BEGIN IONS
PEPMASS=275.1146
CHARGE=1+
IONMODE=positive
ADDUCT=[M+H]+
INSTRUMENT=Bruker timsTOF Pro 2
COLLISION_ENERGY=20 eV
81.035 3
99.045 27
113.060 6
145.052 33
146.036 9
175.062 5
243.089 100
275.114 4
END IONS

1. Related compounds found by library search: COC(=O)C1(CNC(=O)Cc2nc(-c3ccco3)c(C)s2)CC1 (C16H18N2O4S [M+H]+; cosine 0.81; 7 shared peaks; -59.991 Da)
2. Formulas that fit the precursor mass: C13H14N4O3 (+2.7 ppm), C8H15ClN8O (+5.8 ppm), C12H18O7 (+7.6 ppm), C10H20F2O4S (+8.3 ppm), C13H17ClF2N2 (+9.1 ppm); 26 CHNOPSFCl formulas within 10 ppm
3. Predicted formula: C13H14N4O3
4. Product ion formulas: 243.089 C12H11N4O2+, 146.036 C7H4N3O+, 145.052 C7H5N4+, 113.060 C6H9O2+, 99.045 C5H7O2+
5. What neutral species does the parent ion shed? CH4O (methanol) to 243.089
6. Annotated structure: COC(=O)C1(CNC(=O)c2cc3ncccn3n2)CC1
7. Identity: methyl 1-[({pyrazolo[1,5-a]pyrimidin-2-yl}formamido)methyl]cyclopropane-1-carboxylate
